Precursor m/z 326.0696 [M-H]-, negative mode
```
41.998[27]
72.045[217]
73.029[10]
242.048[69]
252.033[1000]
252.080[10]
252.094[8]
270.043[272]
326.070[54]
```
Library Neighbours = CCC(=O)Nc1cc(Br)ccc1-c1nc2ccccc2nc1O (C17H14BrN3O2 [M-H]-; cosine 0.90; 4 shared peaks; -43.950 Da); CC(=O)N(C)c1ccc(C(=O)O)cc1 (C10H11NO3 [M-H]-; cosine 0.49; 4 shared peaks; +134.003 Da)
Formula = C17H14ClN3O2
Precursor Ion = C17H13ClN3O2-
Diagnostic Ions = 41.998 = cyanate
Smiles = CCC(=O)Nc1ccccc1-c1nc2cc(Cl)ccc2[nH]c1=O
Instrument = Orbitrap ID-X
Collision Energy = 45% (normalized)
